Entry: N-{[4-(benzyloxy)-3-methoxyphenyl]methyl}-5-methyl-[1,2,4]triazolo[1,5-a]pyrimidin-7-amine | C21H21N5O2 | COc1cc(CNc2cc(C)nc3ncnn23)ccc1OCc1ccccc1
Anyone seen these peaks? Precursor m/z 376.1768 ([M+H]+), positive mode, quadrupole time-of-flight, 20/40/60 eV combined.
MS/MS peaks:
#peak_mz|height
91.0545|100
195.0808|6
227.1075|16
376.1775|28
